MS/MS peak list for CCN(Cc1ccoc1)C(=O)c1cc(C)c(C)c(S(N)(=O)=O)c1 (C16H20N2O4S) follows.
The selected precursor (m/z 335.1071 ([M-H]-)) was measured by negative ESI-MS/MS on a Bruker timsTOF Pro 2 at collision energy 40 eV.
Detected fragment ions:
mass_to_charge = [183.036, 79.982, 191.119, 335.108, 255.081, 78.974, 120.082, 77.966, 124.077, 61.971, 307.074, 119.075]
height = [1.000, 0.925, 0.727, 0.655, 0.323, 0.276, 0.249, 0.120, 0.113, 0.089, 0.073, 0.071]
